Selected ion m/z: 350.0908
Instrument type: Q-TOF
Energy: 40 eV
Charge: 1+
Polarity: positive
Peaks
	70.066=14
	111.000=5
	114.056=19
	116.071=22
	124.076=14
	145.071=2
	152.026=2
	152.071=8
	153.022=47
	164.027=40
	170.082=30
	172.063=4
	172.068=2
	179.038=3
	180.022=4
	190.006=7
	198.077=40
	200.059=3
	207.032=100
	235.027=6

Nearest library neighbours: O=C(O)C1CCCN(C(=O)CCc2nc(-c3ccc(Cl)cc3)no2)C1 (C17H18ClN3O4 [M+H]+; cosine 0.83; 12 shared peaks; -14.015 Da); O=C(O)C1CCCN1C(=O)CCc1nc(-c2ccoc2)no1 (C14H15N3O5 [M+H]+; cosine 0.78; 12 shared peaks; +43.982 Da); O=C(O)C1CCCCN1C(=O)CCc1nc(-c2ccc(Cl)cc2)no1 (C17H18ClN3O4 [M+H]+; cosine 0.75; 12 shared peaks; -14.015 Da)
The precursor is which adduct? [M+H]+
Formula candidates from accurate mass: C9H16ClN9O2S (-0.3 ppm), C11H19ClF3N3O2S (-1.0 ppm), C16H16ClN3O4 (+1.7 ppm), C15H16N3O5P (+2.2 ppm), C14H18ClF2N3OS (+2.3 ppm); 100 CHNOPSFCl formulas within 10 ppm
What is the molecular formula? C16H16ClN3O4
Give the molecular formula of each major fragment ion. 207.032 C10H8ClN2O+, 170.082 C8H12NO3+, 153.022 C7H6ClN2+, 152.071 C8H10NO2+, 124.076 C7H10NO+, 116.071 C5H10NO2+, 114.056 C5H8NO2+, 70.066 C4H8N+
Any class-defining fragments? 70.066 = pyrrolinium (proline/pyrrolidine immonium)
What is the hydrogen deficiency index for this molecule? 10
Top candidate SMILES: O=C(O)C1CCCN1C(=O)CCc1nc(-c2ccc(Cl)cc2)no1
